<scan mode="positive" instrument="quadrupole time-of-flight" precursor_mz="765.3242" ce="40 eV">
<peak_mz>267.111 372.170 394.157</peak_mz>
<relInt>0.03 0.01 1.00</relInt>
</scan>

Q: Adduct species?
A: [2M+Na]+
Q: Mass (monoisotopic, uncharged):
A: 371.1667
Q: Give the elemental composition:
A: C20H25N3O2S
Q: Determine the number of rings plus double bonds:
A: 10
Q: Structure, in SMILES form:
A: Cc1ccc(C(=O)N2CCC(NC(=O)N(C)Cc3cccs3)CC2)cc1
Q: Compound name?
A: 3-methyl-1-[1-(4-methylbenzoyl)piperidin-4-yl]-3-[(thiophen-2-yl)methyl]urea
